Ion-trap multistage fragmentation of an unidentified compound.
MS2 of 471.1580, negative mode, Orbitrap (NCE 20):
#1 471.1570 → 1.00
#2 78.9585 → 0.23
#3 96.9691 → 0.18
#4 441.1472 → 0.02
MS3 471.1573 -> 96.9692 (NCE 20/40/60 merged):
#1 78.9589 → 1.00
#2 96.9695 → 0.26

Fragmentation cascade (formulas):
C22H29FO8P- -(C22H27FO4)-> H2O4P-
What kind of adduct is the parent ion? [M-H]-. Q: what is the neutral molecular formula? C22H30FO8P. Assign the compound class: Lipids and lipid-like molecules > Steroids and steroid derivatives > Pregnane steroids. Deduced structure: CC1CC2C3CCC4=CC(=O)C=CC4(C)C3(F)C(O)CC2(C)C1(O)C(=O)COP(=O)(O)O.
